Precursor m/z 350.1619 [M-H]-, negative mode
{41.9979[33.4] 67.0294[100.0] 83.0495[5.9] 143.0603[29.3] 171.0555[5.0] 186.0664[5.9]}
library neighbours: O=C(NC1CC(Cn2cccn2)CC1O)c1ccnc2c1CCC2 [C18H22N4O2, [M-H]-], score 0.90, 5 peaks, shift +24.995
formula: C19H21N5O2
diagnostic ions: 41.9979 = cyanate
smiles: O=C(NC1CC(Cn2cccn2)CC1O)c1cccc(-c2ccn[nH]2)c1
instrument: Orbitrap ID-X
collision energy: 60% (normalized)
